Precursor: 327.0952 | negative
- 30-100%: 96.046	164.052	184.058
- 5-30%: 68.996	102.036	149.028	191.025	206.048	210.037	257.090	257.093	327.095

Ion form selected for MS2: [M-H]-. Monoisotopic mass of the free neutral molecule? 328.1035. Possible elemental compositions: C11H14F2N8S (-1.7 ppm), C21H16N2S (-2.9 ppm), C15H15F3N2O3 (-3.0 ppm), C7H16F4N4O6 (+5.7 ppm), C10H15F3N4O5 (+9.2 ppm); 73 CHNOPSFCl formulas within 10 ppm. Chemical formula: C15H15F3N2O3. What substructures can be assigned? methoxy, urea, benzene ring, furan, trifluoromethyl. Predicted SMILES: COc1ccc(C(NC(=O)NCc2ccco2)C(F)(F)F)cc1. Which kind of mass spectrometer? Bruker timsTOF Pro 2. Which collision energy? 20 eV. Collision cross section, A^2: 174.3.
